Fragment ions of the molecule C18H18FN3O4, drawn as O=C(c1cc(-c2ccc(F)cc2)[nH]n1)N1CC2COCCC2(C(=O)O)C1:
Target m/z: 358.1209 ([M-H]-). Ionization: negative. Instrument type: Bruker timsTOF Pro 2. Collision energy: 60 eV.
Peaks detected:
MAJOR, > 30 %	120.026 161.052 [C9H6FN2-]
MODERATE, 5–30 %	100.018 133.046 141.046 [C9H5N2-]
MINOR, ≤ 5 %	160.035 204.058 [C10H7FN3O-] 216.059 [C11H7FN3O-]
Collision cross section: 186.0
